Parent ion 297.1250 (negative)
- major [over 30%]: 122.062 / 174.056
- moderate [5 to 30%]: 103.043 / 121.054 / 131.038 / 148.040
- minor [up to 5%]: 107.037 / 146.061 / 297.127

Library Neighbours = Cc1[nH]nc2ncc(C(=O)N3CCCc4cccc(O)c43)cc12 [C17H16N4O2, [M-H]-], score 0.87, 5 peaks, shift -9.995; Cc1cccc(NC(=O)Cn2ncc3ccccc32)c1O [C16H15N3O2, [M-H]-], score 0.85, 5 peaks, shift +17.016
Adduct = [M-H]-
Neutral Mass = 298.1317
Formula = C17H18N2O3
Smiles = CC(=O)Nc1ccc(CC(=O)Nc2ccc(C)cc2O)cc1
Instrument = Bruker timsTOF Pro 2
Collision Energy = 20/40/60 eV combined
Ccs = 178.4
